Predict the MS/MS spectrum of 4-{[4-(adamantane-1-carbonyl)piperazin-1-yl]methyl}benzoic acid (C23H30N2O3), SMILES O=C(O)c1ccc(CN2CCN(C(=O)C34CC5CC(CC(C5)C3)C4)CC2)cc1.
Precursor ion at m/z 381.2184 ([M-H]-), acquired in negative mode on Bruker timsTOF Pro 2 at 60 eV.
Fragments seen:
118.065 14 C8H8N-
132.081 7 C9H10N-
177.127 16
178.124 24 C11H16NO-
204.139 31 C13H18NO-
268.171 100
311.209 8
337.235 23
